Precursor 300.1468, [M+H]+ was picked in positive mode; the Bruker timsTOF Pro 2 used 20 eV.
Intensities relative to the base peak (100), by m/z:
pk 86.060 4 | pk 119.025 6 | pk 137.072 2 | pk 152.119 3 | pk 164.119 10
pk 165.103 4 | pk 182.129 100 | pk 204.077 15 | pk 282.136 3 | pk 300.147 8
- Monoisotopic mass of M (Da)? 299.1382
- Precursor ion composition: C15H18N5O2+
- Note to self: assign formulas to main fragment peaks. 204.077 C10H10N3O2+; 182.129 C9H16N3O+; 164.119 C9H14N3+
- Suggest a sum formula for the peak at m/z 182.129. C9H16N3O+
- Neutral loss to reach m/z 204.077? C5H8N2
- Elemental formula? C15H17N5O2
- Functional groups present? amide; nitrile; pyrazole
- In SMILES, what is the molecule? CCn1cc(C2OCCC2NC(=O)c2c[nH]c(C#N)c2)cn1
